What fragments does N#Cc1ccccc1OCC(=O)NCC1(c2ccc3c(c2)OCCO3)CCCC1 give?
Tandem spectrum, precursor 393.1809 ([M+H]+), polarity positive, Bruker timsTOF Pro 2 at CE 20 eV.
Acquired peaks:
393.1819:14 257.1290:100 217.1230:48 189.0667:20 177.0665:40 149.0604:49 81.0708:9
